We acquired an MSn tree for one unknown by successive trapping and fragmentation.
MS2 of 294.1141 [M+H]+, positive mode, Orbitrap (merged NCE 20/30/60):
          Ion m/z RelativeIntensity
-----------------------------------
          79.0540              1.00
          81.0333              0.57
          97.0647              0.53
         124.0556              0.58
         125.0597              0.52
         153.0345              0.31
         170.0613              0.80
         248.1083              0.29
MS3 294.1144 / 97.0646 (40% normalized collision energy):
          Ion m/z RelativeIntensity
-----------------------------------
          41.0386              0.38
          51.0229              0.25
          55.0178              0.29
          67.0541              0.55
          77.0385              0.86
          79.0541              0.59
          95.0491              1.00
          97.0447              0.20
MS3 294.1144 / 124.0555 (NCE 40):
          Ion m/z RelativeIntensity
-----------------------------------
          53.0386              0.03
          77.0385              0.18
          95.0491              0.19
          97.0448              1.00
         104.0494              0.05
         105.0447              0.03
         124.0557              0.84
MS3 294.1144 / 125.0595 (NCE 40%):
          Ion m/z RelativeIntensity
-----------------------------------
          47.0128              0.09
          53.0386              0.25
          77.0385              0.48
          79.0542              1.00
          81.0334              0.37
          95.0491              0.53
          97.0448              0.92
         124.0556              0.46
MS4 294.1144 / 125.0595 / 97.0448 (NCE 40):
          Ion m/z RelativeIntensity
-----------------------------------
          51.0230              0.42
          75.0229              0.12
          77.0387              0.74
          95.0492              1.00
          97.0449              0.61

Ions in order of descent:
C15H17FNO4+, minus C9H8FNO3 gives C6H9O+
C15H17FNO4+, minus C8H10O4 gives C7H7FN+
C15H17FNO4+, minus C8H8FNO2 gives C7H9O2+
From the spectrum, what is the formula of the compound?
C15H16FNO4
Which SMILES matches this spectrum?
O=C(O)C(NC(=O)C1CC2CCC1O2)c1ccccc1F
